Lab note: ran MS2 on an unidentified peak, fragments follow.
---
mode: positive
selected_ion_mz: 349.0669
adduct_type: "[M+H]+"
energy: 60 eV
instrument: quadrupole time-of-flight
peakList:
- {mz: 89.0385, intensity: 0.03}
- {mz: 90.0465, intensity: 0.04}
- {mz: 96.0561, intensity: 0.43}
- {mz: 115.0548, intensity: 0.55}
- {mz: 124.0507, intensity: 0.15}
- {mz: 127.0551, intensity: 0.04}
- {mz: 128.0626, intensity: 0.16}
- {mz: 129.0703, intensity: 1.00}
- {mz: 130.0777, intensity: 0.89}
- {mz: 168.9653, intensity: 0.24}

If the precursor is [M+H]+, then M = 349.0669 - 1.0073 = 348.0596 Da.
Allowing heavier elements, C15H17BrN4O fits at +3.0 ppm (RDBE 9).
The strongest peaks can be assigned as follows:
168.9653 C7H6Br+, loss of C8H12N4O
130.0777 C10H10+, loss of C5H8BrN4O
129.0703 C10H9+, loss of C5H9BrN4O
128.0626 C10H8+, loss of C5H10BrN4O
124.0507 C5H6N3O+, loss of C10H12BrN
115.0548 C9H7+, loss of C6H11BrN4O
96.0561 C4H6N3+, loss of C11H12BrNO
Possible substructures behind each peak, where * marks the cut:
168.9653 *Cc1ccc(Br)cc1
124.0507 *C(=O)Cc1nc(C)n[nH]1
96.0561 *Cc1nc(C)n[nH]1
We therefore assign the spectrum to C(=O)(Cc1nc(C)n[nH]1)N1CC(Cc2ccc(Br)cc2)C1, a compound of formula C15H17BrN4O.
